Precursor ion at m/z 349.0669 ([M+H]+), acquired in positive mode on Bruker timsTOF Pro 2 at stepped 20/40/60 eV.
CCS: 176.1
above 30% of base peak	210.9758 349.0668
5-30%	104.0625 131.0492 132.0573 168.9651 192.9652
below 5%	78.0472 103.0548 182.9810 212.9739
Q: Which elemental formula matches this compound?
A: C15H17BrN4O
Q: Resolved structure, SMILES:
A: c1(CC)ccc(Br)cc1C(=O)N1CCCn2nncc2C1
